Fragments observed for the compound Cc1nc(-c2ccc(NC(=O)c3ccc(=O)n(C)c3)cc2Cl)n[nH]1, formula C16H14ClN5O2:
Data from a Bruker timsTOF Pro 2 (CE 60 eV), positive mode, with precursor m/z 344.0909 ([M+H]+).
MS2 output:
major, > 30 %: [95.0139 108.0456 [C6H6NO+] 136.0402 [C7H6NO2+] 174.0905 209.0599]
moderate, 5–30 %: [80.0506 [C5H6N+] 105.0459 132.0565 133.0642 141.0222 142.0065 146.0720 152.0146 153.0225 168.0331 179.0014 181.0413 210.0525 235.0386 [C10H8ClN4O+]]
minor, ≤ 5 %: [154.0061 [C7H5ClNO+]]
CCS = 189.3
